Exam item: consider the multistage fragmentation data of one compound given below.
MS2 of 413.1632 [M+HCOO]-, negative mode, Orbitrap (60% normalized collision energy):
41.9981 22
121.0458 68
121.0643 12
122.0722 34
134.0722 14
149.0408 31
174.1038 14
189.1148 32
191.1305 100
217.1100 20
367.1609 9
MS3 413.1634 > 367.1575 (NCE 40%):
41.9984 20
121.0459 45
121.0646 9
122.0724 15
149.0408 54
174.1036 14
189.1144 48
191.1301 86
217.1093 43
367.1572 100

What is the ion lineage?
C21H22FN4O4- -(CH2O2)-> C20H20FN4O2-
Q: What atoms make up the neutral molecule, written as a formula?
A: C20H21FN4O2
Q: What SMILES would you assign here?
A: C1C(c2n[nH]c(C3CC3)n2)CCCN1C(=O)c1oc2ccc(F)cc2c1C
